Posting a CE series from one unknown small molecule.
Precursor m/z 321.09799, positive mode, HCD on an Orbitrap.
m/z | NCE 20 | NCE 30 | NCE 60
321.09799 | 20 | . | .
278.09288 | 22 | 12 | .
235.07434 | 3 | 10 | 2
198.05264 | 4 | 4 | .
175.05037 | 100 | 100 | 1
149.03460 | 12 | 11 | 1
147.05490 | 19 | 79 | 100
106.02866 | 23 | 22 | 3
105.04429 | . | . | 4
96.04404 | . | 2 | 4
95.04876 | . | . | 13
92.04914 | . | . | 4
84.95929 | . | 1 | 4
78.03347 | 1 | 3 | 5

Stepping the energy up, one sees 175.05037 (C9H7N2O2+) lose its lead to 147.05490 (C8H7N2O+).
1. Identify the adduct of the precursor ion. [M+H]+
2. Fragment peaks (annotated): 175.05037 C9H7N2O2+, 147.05490 C8H7N2O+, 95.04876 C6H7O+
3. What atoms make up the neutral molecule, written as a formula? C17H12N4O3
4. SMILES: COc1ccc(-c2noc(-c3cc(-c4cccnc4)on3)n2)cc1
